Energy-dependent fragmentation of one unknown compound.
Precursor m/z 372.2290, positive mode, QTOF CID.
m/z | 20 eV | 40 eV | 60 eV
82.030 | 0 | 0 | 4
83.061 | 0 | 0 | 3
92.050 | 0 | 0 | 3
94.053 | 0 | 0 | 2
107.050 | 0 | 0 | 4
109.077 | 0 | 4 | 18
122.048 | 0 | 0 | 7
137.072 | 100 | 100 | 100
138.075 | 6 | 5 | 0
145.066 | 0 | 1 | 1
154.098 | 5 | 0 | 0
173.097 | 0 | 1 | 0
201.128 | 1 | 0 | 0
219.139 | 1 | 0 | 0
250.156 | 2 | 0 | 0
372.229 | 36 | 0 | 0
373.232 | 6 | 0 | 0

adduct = [M+H]+
fragments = 137.072 C7H9N2O+; 109.077 C6H9N2+
formula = C21H29N3O3
smiles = CCOc1ccc(C2(CNC(=O)c3cn(C)nc3CC)CCOCC2)cc1
